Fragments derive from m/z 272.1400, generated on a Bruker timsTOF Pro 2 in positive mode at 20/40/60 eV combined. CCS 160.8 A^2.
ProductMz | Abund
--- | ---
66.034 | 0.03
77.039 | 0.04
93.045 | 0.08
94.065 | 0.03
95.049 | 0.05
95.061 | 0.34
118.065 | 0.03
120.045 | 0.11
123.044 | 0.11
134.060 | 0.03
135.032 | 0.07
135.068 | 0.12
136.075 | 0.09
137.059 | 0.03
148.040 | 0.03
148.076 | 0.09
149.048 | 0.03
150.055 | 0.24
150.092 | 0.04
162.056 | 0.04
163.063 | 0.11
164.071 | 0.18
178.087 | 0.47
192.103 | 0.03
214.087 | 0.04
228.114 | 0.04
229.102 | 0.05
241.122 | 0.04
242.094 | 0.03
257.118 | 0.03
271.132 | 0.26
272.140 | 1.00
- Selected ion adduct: [M+H]+
- Chemical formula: C15H17N3O2
- Structural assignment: COc1ccc2c(c1)N(Cc1cncnc1)CC(C)O2
- Name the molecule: 6-methoxy-2-methyl-4-[(pyrimidin-5-yl)methyl]-3,4-dihydro-2H-1,4-benzoxazine
